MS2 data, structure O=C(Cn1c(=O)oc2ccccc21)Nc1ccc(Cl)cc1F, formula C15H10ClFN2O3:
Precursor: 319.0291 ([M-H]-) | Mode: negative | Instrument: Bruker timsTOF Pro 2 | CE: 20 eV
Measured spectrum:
(104.0507 6%) (C7H6N-)
(118.0302 3%) (C7H4NO-)
(120.0457 30%) (C7H6NO-)
(148.0405 100%) (C8H6NO2-)
(151.9914 9%) (C7H3ClNO-)
(168.0022 9%) (C8H4ClFN-)
(255.0344 10%)
(275.0398 3%) (C14H9ClFN2O-)
(299.0239 12%) (C15H8ClN2O3-)
(319.0296 8%) (C15H9ClFN2O3-)
